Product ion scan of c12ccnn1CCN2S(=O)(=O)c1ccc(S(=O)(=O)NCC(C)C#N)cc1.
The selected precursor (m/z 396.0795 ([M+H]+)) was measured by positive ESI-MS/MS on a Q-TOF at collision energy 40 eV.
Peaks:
m/z:
81.0452,82.0530,108.0561,109.0638,185.0946,248.0490,396.0801
norm. int.:
12,29,100,89,2,3,6
CCS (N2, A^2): 182.3
